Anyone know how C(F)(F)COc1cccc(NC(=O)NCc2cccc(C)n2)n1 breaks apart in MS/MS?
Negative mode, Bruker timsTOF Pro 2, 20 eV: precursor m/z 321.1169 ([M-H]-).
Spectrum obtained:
- Intense (over 30%): 133.041 [C7H5N2O-]	173.054 [C7H7F2N2O-]
- Moderate (5 to 30%): 153.046
- Faint (up to 5%): 92.014 [C5H2NO-]	134.040	278.112
CCS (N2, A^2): 180.2
